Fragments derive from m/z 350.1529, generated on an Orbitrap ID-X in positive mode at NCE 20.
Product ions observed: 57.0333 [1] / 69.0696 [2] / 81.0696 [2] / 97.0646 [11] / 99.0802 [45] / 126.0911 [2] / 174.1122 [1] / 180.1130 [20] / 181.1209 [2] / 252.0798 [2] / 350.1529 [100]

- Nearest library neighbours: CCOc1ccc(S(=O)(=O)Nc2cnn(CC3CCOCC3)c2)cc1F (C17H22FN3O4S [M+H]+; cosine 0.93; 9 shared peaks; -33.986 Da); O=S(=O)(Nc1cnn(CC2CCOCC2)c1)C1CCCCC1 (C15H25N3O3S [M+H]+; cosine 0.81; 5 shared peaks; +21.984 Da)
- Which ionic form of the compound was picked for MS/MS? [M+H]+
- Enter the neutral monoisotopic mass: 349.1460
- Formula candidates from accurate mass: C17H23N3O3S (-1.1 ppm), C12H24ClN7OS (+1.3 ppm), C18H16FN7 (+1.4 ppm), C15H17F2N7O (-1.8 ppm); 31 CHNOPSFCl formulas within 5 ppm
- Give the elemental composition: C17H23N3O3S
- Which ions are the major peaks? 180.1130 C9H14N3O+; 99.0802 C6H11O+; 97.0646 C6H9O+
- Please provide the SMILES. Cc1ccc(C)c(S(=O)(=O)Nc2cnn(CC3CCOCC3)c2)c1
